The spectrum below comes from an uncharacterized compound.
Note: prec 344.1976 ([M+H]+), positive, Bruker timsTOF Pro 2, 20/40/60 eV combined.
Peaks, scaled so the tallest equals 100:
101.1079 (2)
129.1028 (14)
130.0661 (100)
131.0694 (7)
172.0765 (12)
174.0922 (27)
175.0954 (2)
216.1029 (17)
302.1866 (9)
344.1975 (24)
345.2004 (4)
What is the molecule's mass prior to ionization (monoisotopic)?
343.1896
Write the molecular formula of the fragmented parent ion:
C19H26N3O3+
Single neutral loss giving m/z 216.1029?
C6H12N2O
Predicted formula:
C19H25N3O3
What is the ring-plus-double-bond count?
9
Which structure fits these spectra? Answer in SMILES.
CC(=O)N1CC(CCC(=O)N2CC(=O)NCC2(C)C)c2ccccc21
What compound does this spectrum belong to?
4-[3-(1-acetyl-2,3-dihydro-1H-indol-3-yl)propanoyl]-5,5-dimethylpiperazin-2-one
